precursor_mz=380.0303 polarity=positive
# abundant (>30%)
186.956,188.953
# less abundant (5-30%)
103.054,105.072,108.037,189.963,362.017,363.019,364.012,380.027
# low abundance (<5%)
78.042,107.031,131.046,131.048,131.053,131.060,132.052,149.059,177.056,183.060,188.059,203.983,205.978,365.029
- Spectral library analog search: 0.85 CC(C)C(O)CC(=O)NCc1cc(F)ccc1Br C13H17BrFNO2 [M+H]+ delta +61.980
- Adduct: [M+H]+
- Best-fit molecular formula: C17H15BrFNO3
- Annotate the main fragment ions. 362.017 C17H14BrFNO2+; 203.983 C7H8BrFN+; 186.956 C7H5BrF+; 108.037 C7H5F+; 103.054 C8H7+
- What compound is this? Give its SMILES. O=C(CCc1ccc(C(=O)O)cc1)NCc1cc(Br)ccc1F
- Which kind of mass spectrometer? Bruker timsTOF Pro 2
- Energy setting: stepped 20/40/60 eV
- Collision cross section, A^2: 177.3
